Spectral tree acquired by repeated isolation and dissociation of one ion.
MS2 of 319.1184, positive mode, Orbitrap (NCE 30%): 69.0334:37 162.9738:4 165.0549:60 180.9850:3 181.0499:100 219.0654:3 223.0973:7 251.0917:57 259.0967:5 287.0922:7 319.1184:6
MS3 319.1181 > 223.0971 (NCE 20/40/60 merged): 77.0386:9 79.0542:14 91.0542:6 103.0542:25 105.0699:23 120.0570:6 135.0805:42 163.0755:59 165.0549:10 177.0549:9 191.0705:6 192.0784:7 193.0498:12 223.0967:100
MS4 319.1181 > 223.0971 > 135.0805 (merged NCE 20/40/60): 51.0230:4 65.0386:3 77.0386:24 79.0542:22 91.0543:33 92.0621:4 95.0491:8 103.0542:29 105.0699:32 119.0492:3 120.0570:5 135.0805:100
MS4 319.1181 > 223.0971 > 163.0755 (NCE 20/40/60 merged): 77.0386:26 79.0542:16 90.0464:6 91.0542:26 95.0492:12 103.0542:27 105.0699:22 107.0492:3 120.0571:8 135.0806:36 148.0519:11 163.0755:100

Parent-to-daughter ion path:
C17H19O6+ -(C5H4O2)-> C12H15O4+ -(C3H4O3)-> C9H11O+
C17H19O6+ -(C5H4O2)-> C12H15O4+ -(C2H4O2)-> C10H11O2+
Question: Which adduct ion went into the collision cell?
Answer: [M+H]+
Question: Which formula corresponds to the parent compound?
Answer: C17H18O6
Question: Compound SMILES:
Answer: COC1=CC(=O)CC(C)C12Oc1cc(OC)cc(OC)c1C2=O
Question: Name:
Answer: Dechlorogriseofulvin
Question: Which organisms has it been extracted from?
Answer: Penicillium griseofulvum, Penicillium spinulosum and others
